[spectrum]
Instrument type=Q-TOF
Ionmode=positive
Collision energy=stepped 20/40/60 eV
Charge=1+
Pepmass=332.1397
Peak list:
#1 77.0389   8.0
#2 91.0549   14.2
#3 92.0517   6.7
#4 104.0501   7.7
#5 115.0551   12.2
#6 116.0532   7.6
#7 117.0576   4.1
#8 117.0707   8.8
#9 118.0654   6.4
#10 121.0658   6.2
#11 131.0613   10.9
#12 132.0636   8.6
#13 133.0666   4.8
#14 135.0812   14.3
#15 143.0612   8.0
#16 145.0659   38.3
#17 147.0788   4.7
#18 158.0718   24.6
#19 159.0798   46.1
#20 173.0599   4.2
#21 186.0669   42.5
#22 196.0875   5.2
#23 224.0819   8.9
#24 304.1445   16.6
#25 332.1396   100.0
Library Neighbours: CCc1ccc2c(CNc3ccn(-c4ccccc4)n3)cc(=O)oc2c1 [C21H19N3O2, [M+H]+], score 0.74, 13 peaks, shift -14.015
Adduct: [M+H]+
Formula: C20H17N3O2
Fragments: 304.1445 C19H18N3O+, 224.0819 C13H10N3O+, 158.0718 C9H8N3+, 145.0659 C10H9O+, 143.0612 C9H7N2+, 117.0707 C9H9+, 115.0551 C9H7+, 77.0389 C6H5+
Diagnostic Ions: 77.0389 = phenyl
Smiles: Cc1ccc2c(CNc3ccn(-c4ccccc4)n3)cc(=O)oc2c1
Name: 7-methyl-4-{[(1-phenyl-1H-pyrazol-3-yl)amino]methyl}-2H-chromen-2-one
